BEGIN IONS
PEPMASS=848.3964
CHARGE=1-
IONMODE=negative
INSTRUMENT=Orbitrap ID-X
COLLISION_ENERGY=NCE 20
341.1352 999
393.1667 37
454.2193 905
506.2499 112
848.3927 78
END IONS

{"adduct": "[M-H]-", "formula": "C42H51N13O7", "groups": "amide, methoxy, tertiary amine, benzene ring, morpholine, imidazole, pyrazole", "smiles": "n1(CC=CCn2c(NC(=O)c3cc(C)nn3CC)nc3cc(C(N)=O)cc(OC)c32)c(NC(=O)c2cc(C)nn2CC)nc2cc(C(N)=O)cc(OCCCN3CCOCC3)c21", "name": "diABZI STING agonist-1"}
